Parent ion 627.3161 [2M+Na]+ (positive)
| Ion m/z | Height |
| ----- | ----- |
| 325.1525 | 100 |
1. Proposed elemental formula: C17H22N2O3
2. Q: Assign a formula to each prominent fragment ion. 325.1525 C17H22N2NaO3+
3. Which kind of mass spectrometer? Bruker timsTOF Pro 2
4. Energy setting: 20 eV
5. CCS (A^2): 235.3
